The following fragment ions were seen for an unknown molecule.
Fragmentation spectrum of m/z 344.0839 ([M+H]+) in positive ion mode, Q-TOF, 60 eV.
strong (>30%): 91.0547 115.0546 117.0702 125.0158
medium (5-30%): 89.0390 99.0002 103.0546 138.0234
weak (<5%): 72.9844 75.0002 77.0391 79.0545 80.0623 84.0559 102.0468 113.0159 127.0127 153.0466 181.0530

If [M+H]+ is correct, the neutral compound is 344.0839 - 1.0073 = 343.0766 Da.
96 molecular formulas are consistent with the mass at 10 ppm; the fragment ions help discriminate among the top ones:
C15H13F4N3S 0.0 ppm, 100%
C14H16Cl2FN5 -0.2 ppm, 100%
C14H18ClN3O3S +2.6 ppm, 100%
No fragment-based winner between C14H18ClN3O3S and C15H13F4N3S; C14H18ClN3O3S is assigned (+2.6 ppm, RDBE 7).
Can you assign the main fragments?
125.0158 C7H6Cl+, loss of C7H13N3O3S; chlorobenzyl
117.0702 C9H9+, loss of C5H10ClN3O3S
115.0546 C9H7+, loss of C5H12ClN3O3S
103.0546 C8H7+, loss of C6H12ClN3O3S
102.0468 C8H6+, loss of C6H13ClN3O3S
91.0547 C7H7+, loss of C7H12ClN3O3S; benzyl/tropylium
77.0391 C6H5+, loss of C8H14ClN3O3S; phenyl
Substructure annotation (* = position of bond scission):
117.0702 *c1ccc(C(C)C)cc1*
115.0546 *c1ccc(C(C)C)cc1*
Assigned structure Cc1nc(CN(C)S(=O)(=O)c2cc(C(C)C)ccc2Cl)no1; molecular formula C14H18ClN3O3S.
Heads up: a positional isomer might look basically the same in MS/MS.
